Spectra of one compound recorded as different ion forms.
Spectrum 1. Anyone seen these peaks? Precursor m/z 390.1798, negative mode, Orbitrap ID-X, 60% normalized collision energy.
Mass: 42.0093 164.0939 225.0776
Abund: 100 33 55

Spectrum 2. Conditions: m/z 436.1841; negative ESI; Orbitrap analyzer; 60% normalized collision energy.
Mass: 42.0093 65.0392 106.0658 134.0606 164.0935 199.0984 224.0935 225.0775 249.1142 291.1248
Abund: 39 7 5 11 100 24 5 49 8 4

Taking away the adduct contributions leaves 391.1871 from 390.1798 as [M-H]-, 391.1859 from 436.1841 as [M+HCOO]-.
FORMULA: C19H21N9O
FRAGMENTS: from the [M+HCOO]- precursor, 249.1142 C15H13N4-; 225.0775 C12H9N4O-; 199.0984 C11H11N4-; 164.0935 C7H10N5-; 65.0392 C5H5-
SMILES: CC1=C(C(=O)Nc2cccc(-c3n[nH]c(C4CC4)n3)c2)C(C)n2nnnc2N1C
